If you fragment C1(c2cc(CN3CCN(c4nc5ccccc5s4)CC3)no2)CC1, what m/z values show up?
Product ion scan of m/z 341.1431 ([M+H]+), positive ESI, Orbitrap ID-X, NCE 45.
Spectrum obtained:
56.049 (80) / 80.049 (146) / 82.065 (805) / 91.054 (67) / 124.076 (38) /
150.037 (34) / 151.032 (375) / 177.048 (999) / 189.048 (62) / 191.092 (588) /
203.064 (128) / 232.090 (353)
